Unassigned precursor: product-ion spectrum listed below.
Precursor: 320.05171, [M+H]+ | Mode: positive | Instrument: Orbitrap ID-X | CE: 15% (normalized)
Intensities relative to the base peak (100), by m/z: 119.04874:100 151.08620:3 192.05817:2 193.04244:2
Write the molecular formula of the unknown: C14H13N3O2S2
Structure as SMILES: Cc1cccc(C(=O)NNC(=S)NC(=O)c2cccs2)c1
